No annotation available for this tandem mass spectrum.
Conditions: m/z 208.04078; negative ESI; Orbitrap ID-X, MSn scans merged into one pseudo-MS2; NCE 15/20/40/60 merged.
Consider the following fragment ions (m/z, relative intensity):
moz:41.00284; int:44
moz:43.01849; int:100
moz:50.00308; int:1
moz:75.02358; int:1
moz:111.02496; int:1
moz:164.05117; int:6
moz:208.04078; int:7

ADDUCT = [M-H]-
NEUTRAL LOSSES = CO2 (carbon dioxide) to 164.05117
FORMULA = C10H8FNO3
GROUPS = carboxylic acid, benzene ring, aryl fluoride
SMILES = O=C(O)C1CC(c2cccc(F)c2)=NO1
